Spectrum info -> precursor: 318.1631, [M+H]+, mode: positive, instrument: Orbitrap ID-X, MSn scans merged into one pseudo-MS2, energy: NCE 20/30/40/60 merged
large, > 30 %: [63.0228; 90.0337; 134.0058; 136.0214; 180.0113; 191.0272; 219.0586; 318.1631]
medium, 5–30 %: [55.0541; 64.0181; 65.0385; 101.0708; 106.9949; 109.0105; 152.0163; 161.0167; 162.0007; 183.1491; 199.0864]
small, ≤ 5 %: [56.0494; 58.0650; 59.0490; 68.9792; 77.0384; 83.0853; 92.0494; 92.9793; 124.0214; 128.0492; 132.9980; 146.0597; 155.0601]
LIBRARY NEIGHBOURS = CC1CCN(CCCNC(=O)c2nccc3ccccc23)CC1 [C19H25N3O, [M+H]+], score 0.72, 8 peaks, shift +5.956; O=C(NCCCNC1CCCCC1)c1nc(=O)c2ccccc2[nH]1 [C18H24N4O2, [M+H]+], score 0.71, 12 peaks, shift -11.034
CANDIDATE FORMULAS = C17H23N3OS (-1.1 ppm), C11H22F3N3O4 (-1.3 ppm), C11H26Cl2FN5 (+2.8 ppm), C13H26ClF2NO3 (-3.5 ppm); 15 CHNOPSFCl formulas within 5 ppm
FORMULA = C17H23N3OS
SMILES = c1ccc2nc(C(=O)NCCCNC3CCCCC3)sc2c1
